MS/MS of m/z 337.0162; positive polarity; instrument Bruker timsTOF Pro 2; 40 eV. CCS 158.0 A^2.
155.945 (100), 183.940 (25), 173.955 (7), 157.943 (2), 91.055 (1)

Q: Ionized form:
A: [M+H]+
Q: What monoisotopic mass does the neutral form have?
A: 336.0085
Q: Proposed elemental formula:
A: C12H12BrF3N2O
Q: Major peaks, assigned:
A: 183.940 C6H3BrNO+
Q: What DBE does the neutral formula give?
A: 6
Q: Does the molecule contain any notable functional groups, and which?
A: amide, pyridine, trifluoromethyl, aryl bromide
Q: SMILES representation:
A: O=C(c1ncccc1Br)N(CC1CC1)CC(F)(F)F
